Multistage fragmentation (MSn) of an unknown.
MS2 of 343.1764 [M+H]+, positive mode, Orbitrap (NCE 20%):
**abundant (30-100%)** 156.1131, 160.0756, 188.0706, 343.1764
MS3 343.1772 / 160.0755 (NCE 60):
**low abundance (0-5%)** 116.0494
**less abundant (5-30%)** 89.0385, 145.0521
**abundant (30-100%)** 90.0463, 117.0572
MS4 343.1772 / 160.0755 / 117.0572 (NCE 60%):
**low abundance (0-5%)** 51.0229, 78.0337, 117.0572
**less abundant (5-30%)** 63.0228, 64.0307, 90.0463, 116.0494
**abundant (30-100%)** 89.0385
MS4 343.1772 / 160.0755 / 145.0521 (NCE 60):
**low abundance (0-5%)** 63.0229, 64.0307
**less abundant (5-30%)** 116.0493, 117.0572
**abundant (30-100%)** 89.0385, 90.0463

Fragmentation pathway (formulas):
C18H23N4O3+, minus C8H13N3O2 gives C10H10NO+, minus C2H3O gives C8H7N+
C18H23N4O3+, minus C8H13N3O2 gives C10H10NO+, minus CH3 gives C9H7NO+
Formula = C18H22N4O3
Smiles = O(C)c1ccc2[nH]cc(CC(=O)N3CCC4C(C3)NC(=O)N4C)c2c1
